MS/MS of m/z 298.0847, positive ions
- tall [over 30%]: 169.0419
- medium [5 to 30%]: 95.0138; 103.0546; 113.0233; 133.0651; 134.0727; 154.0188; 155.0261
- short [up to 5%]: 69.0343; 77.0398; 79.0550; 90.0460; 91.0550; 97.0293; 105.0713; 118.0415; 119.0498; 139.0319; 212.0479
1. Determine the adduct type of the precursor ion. [M+H]+
2. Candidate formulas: C10H17FNO6P (-1.1 ppm), C14H16ClNO4 (+2.1 ppm), C10H20NO5PS (-8.6 ppm); 46 CHNOPSFCl formulas within 10 ppm
3. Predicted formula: C14H16ClNO4
4. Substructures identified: carboxylic acid, amide, methoxy, benzene ring, aryl chloride
5. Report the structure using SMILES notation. COc1ccc(CCNC(=O)C2(C(=O)O)CC2)c(Cl)c1
6. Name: 1-{[2-(2-chloro-4-methoxyphenyl)ethyl]carbamoyl}cyclopropane-1-carboxylic acid
7. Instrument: Bruker timsTOF Pro 2
8. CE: 40 eV
9. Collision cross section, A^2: 164.8
